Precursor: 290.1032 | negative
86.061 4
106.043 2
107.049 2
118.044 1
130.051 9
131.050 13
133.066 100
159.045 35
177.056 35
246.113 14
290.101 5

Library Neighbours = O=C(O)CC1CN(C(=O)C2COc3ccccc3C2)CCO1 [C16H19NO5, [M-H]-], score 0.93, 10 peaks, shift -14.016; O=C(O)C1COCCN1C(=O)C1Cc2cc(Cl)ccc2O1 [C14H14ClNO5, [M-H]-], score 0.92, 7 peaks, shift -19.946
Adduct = [M-H]-
Formula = C15H17NO5
Smiles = O=C(O)C1COCCN1C(=O)C1COc2ccccc2C1
Instrument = Bruker timsTOF Pro 2
Collision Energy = 20/40/60 eV combined
Ccs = 247.5
